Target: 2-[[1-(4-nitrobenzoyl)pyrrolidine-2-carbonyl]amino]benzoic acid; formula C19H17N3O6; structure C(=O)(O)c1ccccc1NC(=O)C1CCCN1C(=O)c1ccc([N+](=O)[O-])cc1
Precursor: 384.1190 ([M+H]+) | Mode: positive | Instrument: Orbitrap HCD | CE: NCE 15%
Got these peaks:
150.0196[3]
188.0707[31]
219.0766[100]
220.0970[15]
247.0713[51]
